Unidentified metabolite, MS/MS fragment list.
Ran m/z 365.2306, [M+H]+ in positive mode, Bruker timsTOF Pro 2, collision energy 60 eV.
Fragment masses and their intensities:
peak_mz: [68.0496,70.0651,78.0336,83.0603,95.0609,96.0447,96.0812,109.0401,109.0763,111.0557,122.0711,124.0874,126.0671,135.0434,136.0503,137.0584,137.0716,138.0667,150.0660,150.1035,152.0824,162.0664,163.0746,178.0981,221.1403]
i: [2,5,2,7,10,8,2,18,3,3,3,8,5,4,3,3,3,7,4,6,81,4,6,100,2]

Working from [M+H]+: M = 365.2306 - 1.0073 = 364.2233 Da.
formula_candidates=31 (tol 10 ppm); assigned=C17H28N6O3; error=+2.8 ppm; rdbe=7
Fragment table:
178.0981 C9H12N3O+, loss of C8H17N3O2
152.0824 C7H10N3O+, loss of C10H19N3O2
150.1035 C8H12N3+, loss of C9H17N3O3
138.0667 C6H8N3O+, loss of C11H21N3O2
124.0874 C6H10N3+, loss of C11H19N3O3
109.0401 C5H5N2O+, loss of C12H24N4O2
96.0447 C5H6NO+, loss of C12H23N5O2
95.0609 C5H7N2+, loss of C12H22N4O3
83.0603 C4H7N2+, loss of C13H22N4O3
Best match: COc1ccnc(N2CCN(C(C)C(=O)NC(=O)NC(C)(C)C)CC2)n1 [C17H28N6O3]
